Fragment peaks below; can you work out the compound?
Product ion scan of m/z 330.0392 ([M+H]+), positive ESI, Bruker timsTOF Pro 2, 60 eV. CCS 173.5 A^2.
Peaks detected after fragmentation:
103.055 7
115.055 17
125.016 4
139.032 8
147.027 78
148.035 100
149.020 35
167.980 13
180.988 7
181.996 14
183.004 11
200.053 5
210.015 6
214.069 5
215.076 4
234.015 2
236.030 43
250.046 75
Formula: C14H16ClNO2S2
Name: 4-(4-chlorophenyl)-2-(2-methanesulfonylpropan-2-yl)-5-methyl-1,3-thiazole
Smiles: Cc1sc(C(C)(C)S(C)(=O)=O)nc1-c1ccc(Cl)cc1
